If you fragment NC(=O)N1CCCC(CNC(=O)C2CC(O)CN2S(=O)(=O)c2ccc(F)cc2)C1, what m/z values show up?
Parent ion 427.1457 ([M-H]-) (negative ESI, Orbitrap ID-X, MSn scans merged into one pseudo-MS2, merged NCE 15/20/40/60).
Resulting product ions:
(41.9981,15) CNO-; (63.9624,7) O2S-; (75.0240,8) C6H3-; (89.0239,6); (93.0343,4) C6H5O-; (95.0302,100) C6H4F-; (111.0248,3); (158.9919,95) C6H4FO2S-; (169.1343,4) C9H17N2O-; (174.9866,5); (188.0182,7) C7H7FNO2S-; (216.0130,6); (384.1394,69) C17H23FN3O4S-; (427.1454,11) C18H24FN4O5S-
